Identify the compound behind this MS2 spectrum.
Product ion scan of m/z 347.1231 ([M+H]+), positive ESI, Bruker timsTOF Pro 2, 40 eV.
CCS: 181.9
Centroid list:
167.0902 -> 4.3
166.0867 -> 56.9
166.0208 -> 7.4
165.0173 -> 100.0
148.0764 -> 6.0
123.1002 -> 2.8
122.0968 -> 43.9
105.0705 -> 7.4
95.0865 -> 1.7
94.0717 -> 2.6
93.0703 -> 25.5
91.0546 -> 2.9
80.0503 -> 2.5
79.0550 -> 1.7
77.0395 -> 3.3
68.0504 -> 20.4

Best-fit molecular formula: C18H19FN2O2S
Putative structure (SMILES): O=C(NCc1cc2cc(F)ccc2s1)N1CC2CC3CC2C1C3O
Name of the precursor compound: N-[(5-fluoro-1-benzothiophen-2-yl)methyl]-2-hydroxy-4-azatricyclo[4.2.1.0,3,7]nonane-4-carboxamide
